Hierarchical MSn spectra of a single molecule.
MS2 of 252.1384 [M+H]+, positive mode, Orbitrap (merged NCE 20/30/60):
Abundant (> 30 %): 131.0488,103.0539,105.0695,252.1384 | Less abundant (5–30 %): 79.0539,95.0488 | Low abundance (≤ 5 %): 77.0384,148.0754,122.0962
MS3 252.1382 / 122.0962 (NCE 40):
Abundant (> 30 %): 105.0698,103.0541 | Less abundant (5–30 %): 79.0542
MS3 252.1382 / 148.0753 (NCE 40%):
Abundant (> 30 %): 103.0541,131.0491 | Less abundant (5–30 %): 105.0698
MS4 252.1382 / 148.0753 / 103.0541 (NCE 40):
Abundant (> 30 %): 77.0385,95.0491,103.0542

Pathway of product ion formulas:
C17H18NO+, minus C9H6O gives C8H12N+
C17H18NO+, minus C8H8 gives C9H10NO+, minus CH3NO gives C8H7+
{"formula": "C17H17NO", "class": "Cinnamic acid amides", "smiles": "c1ccccc1C=CC(=O)NCCc1ccccc1", "name": "N-Phenethylcinnamamide"}
